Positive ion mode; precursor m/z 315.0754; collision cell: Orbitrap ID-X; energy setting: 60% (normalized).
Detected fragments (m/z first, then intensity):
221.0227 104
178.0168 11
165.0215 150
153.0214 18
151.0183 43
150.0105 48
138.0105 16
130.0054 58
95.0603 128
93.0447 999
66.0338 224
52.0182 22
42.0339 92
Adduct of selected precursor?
[M+H]+
Neutral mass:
314.0683
So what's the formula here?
C14H11ClN6O
Can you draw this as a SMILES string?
c1(Cl)cccnc1-n1ccc(NC(=O)c2ccnc(C)n2)n1
